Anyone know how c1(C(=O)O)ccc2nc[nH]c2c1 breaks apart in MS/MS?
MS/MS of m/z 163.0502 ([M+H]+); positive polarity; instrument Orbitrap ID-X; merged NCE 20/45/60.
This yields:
- large (30-100%): 163.050
- medium (5-30%): 92.049,65.038,119.060,117.045
- small (0-5%): 118.052,90.034
